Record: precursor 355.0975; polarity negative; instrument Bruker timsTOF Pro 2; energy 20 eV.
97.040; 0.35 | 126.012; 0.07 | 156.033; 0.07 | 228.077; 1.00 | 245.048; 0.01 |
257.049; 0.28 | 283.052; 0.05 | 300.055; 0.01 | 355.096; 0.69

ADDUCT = [M-H]-
FORMULA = C18H17ClN4O2
PRECURSOR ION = C18H16ClN4O2-
RDBE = 12
NAME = N-(4-chlorophenyl)-2-{[(5-ethyl-1,3,4-oxadiazol-2-yl)methyl]amino}benzamide
SMILES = CCc1nnc(CNc2ccccc2C(=O)Nc2ccc(Cl)cc2)o1
